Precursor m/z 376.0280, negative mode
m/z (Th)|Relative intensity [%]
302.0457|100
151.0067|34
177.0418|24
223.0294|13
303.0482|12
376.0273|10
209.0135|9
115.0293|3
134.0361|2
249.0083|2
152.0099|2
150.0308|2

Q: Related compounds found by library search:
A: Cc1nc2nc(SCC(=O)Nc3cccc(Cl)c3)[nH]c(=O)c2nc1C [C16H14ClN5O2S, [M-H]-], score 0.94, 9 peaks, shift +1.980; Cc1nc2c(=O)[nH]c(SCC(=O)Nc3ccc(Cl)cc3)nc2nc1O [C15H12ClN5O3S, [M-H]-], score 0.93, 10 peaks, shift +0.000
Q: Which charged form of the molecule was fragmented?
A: [M-H]-
Q: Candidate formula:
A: C15H12ClN5O3S
Q: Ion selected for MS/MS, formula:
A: C15H11ClN5O3S-
Q: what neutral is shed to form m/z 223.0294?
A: C7H4ClNO
Q: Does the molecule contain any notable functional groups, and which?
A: amide; thioether; benzene ring; pyrimidine; aryl chloride
Q: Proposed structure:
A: Cc1nc2c(=O)[nH]c(SCC(=O)Nc3cccc(Cl)c3)nc2nc1O
Q: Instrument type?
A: Bruker timsTOF Pro 2
Q: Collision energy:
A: 20/40/60 eV combined
Q: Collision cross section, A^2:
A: 185.0
